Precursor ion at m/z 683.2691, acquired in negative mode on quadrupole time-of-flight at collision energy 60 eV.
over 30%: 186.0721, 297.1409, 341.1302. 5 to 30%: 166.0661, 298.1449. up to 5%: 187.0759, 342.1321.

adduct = [2M-H]-
formula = C19H19FN2O3
smiles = O=C(O)C1CCCN(C(=O)c2cc(C3CC3)nc3ccc(F)cc23)C1
